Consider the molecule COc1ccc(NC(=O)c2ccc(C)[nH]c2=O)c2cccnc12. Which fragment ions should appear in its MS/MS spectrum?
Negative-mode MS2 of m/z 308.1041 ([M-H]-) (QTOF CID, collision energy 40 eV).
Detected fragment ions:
Weak [0-5%]: 135.0331 [C7H5NO2-]
Medium [5-30%]: 293.0808 [C16H11N3O3-] / 107.0376 [C6H5NO-]
Strong [30-100%]: 158.0488 [C9H6N2O-]
